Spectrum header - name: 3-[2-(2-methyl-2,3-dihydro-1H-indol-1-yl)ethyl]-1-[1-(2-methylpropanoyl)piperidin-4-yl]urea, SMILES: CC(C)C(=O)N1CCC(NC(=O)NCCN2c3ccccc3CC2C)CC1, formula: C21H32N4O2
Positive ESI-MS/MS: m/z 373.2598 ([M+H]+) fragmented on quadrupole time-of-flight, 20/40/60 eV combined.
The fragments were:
203.1185	100	C12H15N2O+
373.2609	44	C21H33N4O2+
240.1712	29	C12H22N3O2+
84.0807	28	C5H10N+
160.1126	26	C11H14N+
118.0655	22	C8H8N+
171.1498	21	C9H19N2O+
177.1393	13	C11H17N2+
Collision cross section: 198.0
